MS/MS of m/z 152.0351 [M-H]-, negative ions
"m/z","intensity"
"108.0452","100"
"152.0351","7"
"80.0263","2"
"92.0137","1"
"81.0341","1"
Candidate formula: C7H7NO3
Which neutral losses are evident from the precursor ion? CO2 (carbon dioxide) to 108.0452
Can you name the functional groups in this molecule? carboxylic acid, pyridine
Write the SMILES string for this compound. Cn1c(C(=O)O)cccc1=O
Instrument: Orbitrap ID-X
Collision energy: NCE 15/20/60 merged
